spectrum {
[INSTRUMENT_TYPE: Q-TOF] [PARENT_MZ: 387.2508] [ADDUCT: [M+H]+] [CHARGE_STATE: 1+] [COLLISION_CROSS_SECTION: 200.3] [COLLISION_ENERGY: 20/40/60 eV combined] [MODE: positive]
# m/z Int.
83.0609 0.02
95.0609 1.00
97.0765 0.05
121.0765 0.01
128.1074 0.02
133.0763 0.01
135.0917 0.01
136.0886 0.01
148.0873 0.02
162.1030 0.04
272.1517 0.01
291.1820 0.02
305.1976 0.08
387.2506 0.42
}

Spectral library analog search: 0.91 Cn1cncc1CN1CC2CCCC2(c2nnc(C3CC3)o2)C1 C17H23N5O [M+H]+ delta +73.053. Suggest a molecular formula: C20H30N6O2. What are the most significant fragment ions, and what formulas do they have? 305.1976 C16H25N4O2+, 162.1030 C9H12N3+, 97.0765 C5H9N2+, 95.0609 C5H7N2+. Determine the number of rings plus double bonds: 9. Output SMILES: Cn1cc(C2CN(Cc3cncn3C)CC2C(=O)N2CCOCC2(C)C)cn1.
